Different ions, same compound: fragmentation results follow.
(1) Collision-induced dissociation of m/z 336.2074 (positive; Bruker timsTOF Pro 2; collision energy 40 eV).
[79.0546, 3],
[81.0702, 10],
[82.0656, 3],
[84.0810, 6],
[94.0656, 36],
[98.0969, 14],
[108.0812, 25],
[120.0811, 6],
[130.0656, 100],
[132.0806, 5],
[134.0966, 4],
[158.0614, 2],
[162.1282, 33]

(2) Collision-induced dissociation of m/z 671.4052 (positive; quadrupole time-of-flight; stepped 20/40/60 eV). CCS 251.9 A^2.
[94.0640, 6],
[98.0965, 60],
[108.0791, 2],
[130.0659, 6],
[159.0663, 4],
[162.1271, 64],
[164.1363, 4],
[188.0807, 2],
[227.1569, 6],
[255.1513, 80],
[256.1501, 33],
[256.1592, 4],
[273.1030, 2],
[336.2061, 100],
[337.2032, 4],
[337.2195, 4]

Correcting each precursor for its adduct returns 335.2001 from 336.2074 as [M+H]+, 335.1990 from 671.4052 as [2M+H]+.
Formula: C21H25N3O
Fragments: from the [M+H]+ precursor, 162.1282 C11H16N+, 130.0656 C9H8N+, 108.0812 C7H10N+, 98.0969 C6H12N+, 94.0656 C6H8N+
Name: 2-(1H-indol-3-yl)-1-[2-(1-methyl-1H-pyrrol-2-yl)azepan-1-yl]ethan-1-one
Smiles: Cn1cccc1C1CCCCCN1C(=O)Cc1c[nH]c2ccccc12
